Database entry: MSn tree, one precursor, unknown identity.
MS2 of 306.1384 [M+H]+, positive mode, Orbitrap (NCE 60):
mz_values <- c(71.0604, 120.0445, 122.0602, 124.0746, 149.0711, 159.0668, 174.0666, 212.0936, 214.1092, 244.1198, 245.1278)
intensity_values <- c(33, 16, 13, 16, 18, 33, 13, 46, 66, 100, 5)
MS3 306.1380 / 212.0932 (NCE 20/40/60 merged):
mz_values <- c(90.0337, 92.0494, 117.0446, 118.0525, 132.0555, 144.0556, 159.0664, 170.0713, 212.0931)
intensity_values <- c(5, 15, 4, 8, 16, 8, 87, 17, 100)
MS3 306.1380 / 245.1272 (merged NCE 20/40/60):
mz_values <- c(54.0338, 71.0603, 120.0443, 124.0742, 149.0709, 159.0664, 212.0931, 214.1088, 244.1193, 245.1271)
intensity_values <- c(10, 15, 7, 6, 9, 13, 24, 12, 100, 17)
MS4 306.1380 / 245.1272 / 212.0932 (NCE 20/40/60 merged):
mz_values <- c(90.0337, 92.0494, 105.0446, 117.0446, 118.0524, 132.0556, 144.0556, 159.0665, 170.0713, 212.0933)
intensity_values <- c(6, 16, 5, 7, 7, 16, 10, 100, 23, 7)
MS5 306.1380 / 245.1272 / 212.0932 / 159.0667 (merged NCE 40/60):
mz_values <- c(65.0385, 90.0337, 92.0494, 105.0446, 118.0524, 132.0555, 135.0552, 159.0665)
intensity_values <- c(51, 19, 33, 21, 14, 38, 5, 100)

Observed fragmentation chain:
C14H20N5OS+, minus C3H10OS gives C11H10N5+
C14H20N5OS+, minus C2H5S gives C12H15N5O+, minus CH5O gives C11H10N5+, minus C3H3N gives C8H7N4+
From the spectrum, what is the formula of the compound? C14H19N5OS. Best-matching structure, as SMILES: c1(Nc2ccccc2OC)nc(N)nc(C(C)SCC)n1.
